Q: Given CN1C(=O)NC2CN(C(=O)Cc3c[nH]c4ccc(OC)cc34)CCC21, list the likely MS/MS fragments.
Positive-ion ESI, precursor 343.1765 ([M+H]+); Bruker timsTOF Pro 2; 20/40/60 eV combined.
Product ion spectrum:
[82.0659, 3]
[117.0584, 13]
[125.0718, 3]
[145.0533, 29]
[156.1144, 36]
[160.0768, 100]
[188.0716, 19]
[343.1774, 53]
Collision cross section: 170.8
